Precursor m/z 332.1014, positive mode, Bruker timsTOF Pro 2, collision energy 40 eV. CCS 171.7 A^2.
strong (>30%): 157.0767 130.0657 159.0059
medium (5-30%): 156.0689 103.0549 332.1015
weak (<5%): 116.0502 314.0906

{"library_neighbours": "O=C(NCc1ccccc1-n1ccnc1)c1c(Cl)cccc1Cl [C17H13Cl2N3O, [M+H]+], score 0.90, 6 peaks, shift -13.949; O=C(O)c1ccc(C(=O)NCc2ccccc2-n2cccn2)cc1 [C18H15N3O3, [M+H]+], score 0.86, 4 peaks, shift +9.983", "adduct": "[M+H]+", "formula": "C17H12F3N3O", "precursor_ion": "C17H13F3N3O+", "fragments": "314.0906 C17H11F3N3+, 159.0059 C7H2F3O+", "rdbe": "12", "smiles": "O=C(NCc1ccccc1-n1ccnc1)c1c(F)cc(F)cc1F"}
